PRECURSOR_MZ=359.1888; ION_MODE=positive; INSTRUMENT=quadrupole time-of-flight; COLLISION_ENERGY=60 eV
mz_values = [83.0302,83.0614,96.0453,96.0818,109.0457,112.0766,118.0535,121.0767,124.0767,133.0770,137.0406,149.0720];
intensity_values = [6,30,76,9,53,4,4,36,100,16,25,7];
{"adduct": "[M+H]+", "formula": "C19H23FN4O2", "smiles": "CCN1C(=O)CC(CNC(=O)c2cc(F)ccc2C)C1c1nccn1C"}
